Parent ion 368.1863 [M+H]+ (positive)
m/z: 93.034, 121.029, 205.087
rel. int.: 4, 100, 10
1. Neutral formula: C22H25NO4
2. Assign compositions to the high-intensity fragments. 205.087 C12H13O3+, 121.029 C7H5O2+, 93.034 C6H5O+
3. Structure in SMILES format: O=C(c1ccc(OC2CCOCC2)cc1)N1CC(O)CC1c1ccccc1
4. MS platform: Bruker timsTOF Pro 2
5. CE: 40 eV
6. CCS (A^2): 196.9
